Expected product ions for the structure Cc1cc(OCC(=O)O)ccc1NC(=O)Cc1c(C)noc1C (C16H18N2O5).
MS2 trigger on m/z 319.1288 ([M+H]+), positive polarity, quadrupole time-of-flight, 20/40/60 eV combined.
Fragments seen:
[93.0582:10] / [110.0607:10] / [112.0763:5]
[121.0526:4] / [122.0608:10] / [123.0682:4]
[124.0760:3] / [180.0663:22] / [273.1235:5]
[319.1298:100]
Collision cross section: 166.0
